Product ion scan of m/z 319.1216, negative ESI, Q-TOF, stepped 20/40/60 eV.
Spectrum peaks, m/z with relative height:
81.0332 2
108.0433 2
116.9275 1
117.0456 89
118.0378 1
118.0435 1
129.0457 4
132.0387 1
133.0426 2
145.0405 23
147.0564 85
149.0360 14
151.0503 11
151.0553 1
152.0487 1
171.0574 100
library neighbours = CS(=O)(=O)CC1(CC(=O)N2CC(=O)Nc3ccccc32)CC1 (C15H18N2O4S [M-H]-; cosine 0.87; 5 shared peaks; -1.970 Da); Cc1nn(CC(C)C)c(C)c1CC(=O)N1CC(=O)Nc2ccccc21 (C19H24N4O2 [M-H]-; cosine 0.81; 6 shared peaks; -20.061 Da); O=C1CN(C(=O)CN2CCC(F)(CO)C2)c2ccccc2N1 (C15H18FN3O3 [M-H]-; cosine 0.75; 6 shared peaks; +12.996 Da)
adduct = [M-H]-
candidate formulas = C8H23ClFN6O2P (-1.2 ppm), C15H17FN4O3 (+1.3 ppm), C12H18F2N4O4 (-2.3 ppm); 50 CHNOPSFCl formulas within 10 ppm
formula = C15H17FN4O3
fragments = 171.0574 C7H8FN2O2-; 147.0564 C8H7N2O-; 117.0456 C7H5N2-
smiles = O=C1CN(C(=O)CN2CC(F)CC2C(N)=O)c2ccccc2N1
